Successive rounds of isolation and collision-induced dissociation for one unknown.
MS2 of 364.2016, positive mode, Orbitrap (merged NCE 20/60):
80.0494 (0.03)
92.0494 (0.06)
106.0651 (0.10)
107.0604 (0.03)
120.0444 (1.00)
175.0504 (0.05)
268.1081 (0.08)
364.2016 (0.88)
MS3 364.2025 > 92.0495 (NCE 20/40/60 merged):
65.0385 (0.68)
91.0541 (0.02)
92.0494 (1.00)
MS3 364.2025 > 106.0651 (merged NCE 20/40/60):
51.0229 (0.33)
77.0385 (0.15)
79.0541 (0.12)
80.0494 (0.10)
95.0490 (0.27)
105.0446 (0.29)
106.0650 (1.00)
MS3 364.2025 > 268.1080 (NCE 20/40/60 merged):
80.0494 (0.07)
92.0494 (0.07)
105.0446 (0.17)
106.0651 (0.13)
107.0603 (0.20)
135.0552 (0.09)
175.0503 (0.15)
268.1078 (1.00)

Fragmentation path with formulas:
C22H26N3O2+ -(C16H20N2O2)-> C6H6N+
C22H26N3O2+ -(C15H18N2O2)-> C7H8N+
C22H26N3O2+ -(C7H12)-> C15H14N3O2+
adduct	[M+H]+
formula	C22H25N3O2
smiles	O=C1C(c2cccnc2)N(CC2CCCCC2)C(=O)CN1c1ccccc1
name	4-(CYCLOHEXYLMETHYL)-1-PHENYL-3-(PYRIDIN-3-YL)PIPERAZINE-2,5-DIONE
